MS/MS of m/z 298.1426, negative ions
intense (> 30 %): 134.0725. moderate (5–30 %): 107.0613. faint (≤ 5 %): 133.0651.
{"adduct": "[M-H]-", "formula": "C14H17N7O", "precursor_ion": "C14H16N7O-", "groups": "urea; pyrimidine", "smiles": "O=C(Nc1cnc(C2CC2)nc1)NC1CCc2ncnn2C1", "instrument": "Bruker timsTOF Pro 2", "collision_energy": "40 eV", "ccs": "178.1"}
